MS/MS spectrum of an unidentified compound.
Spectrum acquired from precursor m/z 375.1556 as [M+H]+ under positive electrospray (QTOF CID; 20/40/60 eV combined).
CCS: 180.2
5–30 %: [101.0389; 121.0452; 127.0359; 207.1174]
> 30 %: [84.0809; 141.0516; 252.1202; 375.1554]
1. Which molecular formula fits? C17H24F2N2O3S
2. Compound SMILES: CCN(C1CCN(C(=O)CCc2c(F)cccc2F)CC1)S(C)(=O)=O
